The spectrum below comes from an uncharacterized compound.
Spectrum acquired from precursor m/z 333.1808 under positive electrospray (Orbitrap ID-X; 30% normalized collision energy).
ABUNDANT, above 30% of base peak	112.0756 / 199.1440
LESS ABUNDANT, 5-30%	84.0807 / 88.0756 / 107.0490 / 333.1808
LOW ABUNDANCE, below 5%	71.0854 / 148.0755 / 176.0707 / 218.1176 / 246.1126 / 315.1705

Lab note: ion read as [M+H]+, so M = 333.1808 - 1.0073 = 332.1735 Da.
Neutral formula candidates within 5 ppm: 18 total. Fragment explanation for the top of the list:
C18H24N2O4 -0.3 ppm, 100%
C11H24N8O2S -2.3 ppm, 97%
C12H25N6O3P +2.9 ppm, 96%
C11H21FN8O3 +4.4 ppm, 96%
The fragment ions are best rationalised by C18H24N2O4 (delta -0.3 ppm, RDBE 8).
The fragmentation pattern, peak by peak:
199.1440 C10H19N2O2+, loss of C8H6O2
176.0707 C10H10NO2+, loss of C8H15NO2
112.0756 C6H10NO+, loss of C12H15NO3
107.0490 C7H7O+, loss of C11H18N2O3
88.0756 C4H10NO+, loss of C14H15NO3
84.0807 C5H10N+, loss of C13H15NO4; tetrahydropyridinium (piperidine type)
Substructure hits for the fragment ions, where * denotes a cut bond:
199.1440 *N1CCC(C(=O)N2CCOCC2)CC1
107.0490 *Cc1cccc(O)c1
88.0756 *N1CCOCC1
84.0807 *C1CCN(*)CC1
The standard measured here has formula C18H24N2O4 and structure O=C(Cc1cccc(O)c1)N1CCC(C(=O)N2CCOCC2)CC1.
